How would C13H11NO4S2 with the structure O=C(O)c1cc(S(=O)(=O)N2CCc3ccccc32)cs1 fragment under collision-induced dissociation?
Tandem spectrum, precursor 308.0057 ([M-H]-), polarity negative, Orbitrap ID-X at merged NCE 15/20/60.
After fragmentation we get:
MAJOR [over 30%]: 264.015 | MODERATE [5 to 30%]: 308.005; 146.958; 82.996; 81.988; 80.980; 63.962 | MINOR [up to 5%]: 145.950; 118.066; 56.980
